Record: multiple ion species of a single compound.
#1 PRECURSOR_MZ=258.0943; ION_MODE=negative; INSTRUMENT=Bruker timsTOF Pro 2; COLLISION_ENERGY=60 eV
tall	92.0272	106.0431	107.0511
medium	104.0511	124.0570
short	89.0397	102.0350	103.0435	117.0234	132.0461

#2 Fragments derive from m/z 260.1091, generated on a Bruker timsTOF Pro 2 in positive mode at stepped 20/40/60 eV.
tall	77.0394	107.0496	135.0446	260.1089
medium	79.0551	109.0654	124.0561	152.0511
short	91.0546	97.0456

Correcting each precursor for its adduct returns 259.1016 from 258.0943 as [M-H]-; 259.1018 from 260.1091 as [M+H]+.
- Proposed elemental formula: C15H14FNO2
- Major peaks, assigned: from the [M+H]+ precursor, 152.0511 C8H7FNO+, 135.0446 C8H7O2+, 124.0561 C7H7FN+, 109.0654 C7H9O+, 107.0496 C7H7O+
- What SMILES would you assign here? c1c(C)cc(O)cc1C(=O)Nc1ccc(C)c(F)c1
